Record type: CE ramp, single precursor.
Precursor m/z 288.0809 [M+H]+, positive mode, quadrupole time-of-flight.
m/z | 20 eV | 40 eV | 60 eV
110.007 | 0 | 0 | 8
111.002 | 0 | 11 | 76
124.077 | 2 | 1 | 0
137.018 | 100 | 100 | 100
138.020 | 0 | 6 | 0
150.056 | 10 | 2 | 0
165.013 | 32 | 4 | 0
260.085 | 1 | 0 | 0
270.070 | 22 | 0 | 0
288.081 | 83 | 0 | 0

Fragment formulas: 270.070 C14H12N3OS+, 165.013 C7H5N2OS+, 150.056 C8H8NO2+, 137.018 C6H5N2S+. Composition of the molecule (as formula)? C14H13N3O2S. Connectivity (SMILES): N(C(=O)Cc1cn2ccsc2n1)c1cccc(OC)c1.
